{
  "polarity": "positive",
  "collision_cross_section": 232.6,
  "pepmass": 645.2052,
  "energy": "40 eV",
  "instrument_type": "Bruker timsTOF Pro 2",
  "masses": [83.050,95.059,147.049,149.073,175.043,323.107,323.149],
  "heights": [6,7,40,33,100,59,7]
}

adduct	[2M+H]+
formula	C15H18N2O4S
fragments	175.043 C7H11O3S+; 147.049 C6H11O2S+; 83.050 C5H7O+
rdbe	8
groups	amide, lactam, sulfone, benzene ring
smiles	CS(=O)(=O)CC1(CC(=O)N2CC(=O)Nc3ccccc32)CC1
